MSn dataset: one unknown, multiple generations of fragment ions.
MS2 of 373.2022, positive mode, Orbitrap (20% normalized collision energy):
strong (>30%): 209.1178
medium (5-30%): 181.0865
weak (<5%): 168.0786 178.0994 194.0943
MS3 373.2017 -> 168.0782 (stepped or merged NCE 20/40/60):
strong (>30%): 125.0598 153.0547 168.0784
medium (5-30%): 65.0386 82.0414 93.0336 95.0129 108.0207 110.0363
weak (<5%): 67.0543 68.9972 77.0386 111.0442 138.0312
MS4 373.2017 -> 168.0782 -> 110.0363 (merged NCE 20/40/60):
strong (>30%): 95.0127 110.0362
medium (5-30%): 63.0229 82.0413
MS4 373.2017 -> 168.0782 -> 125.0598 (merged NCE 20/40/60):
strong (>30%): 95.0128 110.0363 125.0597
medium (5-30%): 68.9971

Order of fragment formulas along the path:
C22H29O5+ -(C13H17O2)-> C9H12O3+ -(C3H6O)-> C6H6O2+
C22H29O5+ -(C13H17O2)-> C9H12O3+ -(C2H3O)-> C7H9O2+
adduct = [M+H]+
formula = C22H28O5
smiles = C=CCc1ccc(OC(C)Cc2cc(OC)c(OC)c(OC)c2)c(OC)c1
